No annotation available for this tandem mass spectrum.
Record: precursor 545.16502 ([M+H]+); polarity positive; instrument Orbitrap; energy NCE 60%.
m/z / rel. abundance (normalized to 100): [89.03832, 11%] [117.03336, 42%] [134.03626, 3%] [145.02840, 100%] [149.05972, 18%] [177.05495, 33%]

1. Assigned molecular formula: C27H28O12
2. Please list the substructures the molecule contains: carboxylic acid; ester; phenol; alcohol; methoxy; benzene ring
3. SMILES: COc1cc(C=CC(=O)OC2CC(O)(C(=O)O)CC(O)C2OC(=O)C=Cc2ccc(O)c(OC)c2)ccc1O
4. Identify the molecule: 4,5-Diferuloylquinic acid
5. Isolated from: Artemisia annua
